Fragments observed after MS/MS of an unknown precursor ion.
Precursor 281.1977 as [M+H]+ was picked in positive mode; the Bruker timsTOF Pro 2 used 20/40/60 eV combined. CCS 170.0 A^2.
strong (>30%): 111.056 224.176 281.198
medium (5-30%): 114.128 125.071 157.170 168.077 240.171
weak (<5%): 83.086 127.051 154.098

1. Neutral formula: C14H24N4O2
2. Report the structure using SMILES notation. Cc1nonc1CC(=O)N1CCN(C)CC1CC(C)C
